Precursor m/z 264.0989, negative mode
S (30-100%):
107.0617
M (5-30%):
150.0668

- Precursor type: [M-H]-
- Monoisotopic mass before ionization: 265.1063
- Molecular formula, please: C12H15N3O4
- Structural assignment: Cc1ncc(C(=O)NC2CCOC2C(=O)O)c(C)n1
- Instrument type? Bruker timsTOF Pro 2
- CE: 40 eV
- CCS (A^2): 162.7
